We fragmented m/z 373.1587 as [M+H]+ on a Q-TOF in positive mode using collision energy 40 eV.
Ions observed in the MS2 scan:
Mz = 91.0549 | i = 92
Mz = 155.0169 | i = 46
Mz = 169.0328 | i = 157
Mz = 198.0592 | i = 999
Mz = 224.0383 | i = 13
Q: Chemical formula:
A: C20H24N2O3S
Q: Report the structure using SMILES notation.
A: O=S1(=O)CCN(C(=O)NC(C)CCc2ccccc2)Cc2ccccc21
